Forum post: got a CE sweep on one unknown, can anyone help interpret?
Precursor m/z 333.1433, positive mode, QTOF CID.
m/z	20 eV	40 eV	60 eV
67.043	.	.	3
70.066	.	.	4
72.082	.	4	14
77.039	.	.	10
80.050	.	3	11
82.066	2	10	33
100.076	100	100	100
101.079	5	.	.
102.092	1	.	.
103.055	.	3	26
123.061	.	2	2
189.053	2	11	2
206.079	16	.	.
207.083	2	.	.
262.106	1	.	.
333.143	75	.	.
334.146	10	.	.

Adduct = [M+H]+
Formula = C15H19F3N2O3
Smiles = CC1OCCNC1C(=O)NCCc1ccccc1OC(F)(F)F
